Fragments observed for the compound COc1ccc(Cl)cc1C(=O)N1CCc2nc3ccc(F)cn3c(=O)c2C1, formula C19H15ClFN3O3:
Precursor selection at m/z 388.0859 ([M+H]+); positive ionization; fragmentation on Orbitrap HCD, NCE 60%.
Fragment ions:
mz = 55.0175 114.0345 125.9863 137.0505 139.0054 149.0505 155.0598 163.0662 169.0047 175.0663 191.0611 203.0612
Relative intensity = 5 6 5 7 7 39 4 6 100 40 28 14
assignment = [C3H3O+] - - [C7H6FN2+] - [C8H6FN2+] [C10H7N2+] [C9H8FN2+] - [C10H8FN2+] [C10H8FN2O+] [C11H8FN2O+]
